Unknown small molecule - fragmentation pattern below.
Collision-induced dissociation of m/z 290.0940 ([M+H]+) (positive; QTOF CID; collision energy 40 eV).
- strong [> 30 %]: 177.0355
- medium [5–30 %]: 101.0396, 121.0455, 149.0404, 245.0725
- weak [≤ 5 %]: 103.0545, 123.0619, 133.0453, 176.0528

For [M+H]+ the neutral molecule weighs 290.0940 - 1.0073 = 289.0867.
Mass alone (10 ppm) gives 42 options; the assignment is C14H12FN3O3, error +1.6 ppm, RDBE 10.
Major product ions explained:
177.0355 C10H6FO2+, loss of C4H7N3O
149.0404 C9H6FO+, loss of C5H7N3O2
121.0455 C8H6F+, loss of C6H7N3O3
Thus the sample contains N-(4-ethyl-1,2,5-oxadiazol-3-yl)-5-fluoro-3-methyl-1-benzofuran-2-carboxamide (C14H12FN3O3), drawn as CCc1nonc1NC(=O)c1oc2ccc(F)cc2c1C.
